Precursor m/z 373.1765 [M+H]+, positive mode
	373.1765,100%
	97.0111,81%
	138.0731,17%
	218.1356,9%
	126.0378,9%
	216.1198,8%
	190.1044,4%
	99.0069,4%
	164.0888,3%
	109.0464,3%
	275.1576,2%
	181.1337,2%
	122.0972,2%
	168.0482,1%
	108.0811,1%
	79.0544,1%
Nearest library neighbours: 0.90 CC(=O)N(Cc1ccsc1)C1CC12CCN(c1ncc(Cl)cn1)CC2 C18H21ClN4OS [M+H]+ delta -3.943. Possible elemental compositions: C18H26F2N2O2S (+2.5 ppm), C15H30F2N2O2S2 (-6.6 ppm), C13H24F4N6S (-7.3 ppm); 81 CHNOPSFCl formulas within 10 ppm. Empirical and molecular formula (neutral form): C18H26F2N2O2S. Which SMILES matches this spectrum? CC(=O)N(Cc1ccsc1)C1CC12CCN(CCOCC(F)F)CC2. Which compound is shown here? N-{6-[2-(2,2-difluoroethoxy)ethyl]-6-azaspiro[2.5]octan-1-yl}-N-[(thiophen-3-yl)methyl]acetamide. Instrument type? Bruker timsTOF Pro 2. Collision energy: stepped 20/40/60 eV. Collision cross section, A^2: 182.6.
